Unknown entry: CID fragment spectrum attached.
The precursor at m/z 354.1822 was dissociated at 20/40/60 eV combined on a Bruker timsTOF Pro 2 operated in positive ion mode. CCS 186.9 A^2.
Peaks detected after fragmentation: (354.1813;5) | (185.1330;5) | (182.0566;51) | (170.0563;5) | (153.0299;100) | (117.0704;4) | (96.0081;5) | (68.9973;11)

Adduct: [M+H]+
Neutral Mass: 353.1739
Precursor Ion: C20H24N3O3+
Fragments: 185.1330 C14H17+; 182.0566 C7H8N3O3+; 170.0563 C6H8N3O3+; 153.0299 C6H5N2O3+; 117.0704 C9H9+; 96.0081 C4H2NO2+
Formula: C20H23N3O3
Rdbe: 11
Groups: amide, benzene ring, pyrimidine
Smiles: Cn1c(=O)[nH]cc(C(=O)N2CC3(CCCCC3)C2c2ccccc2)c1=O
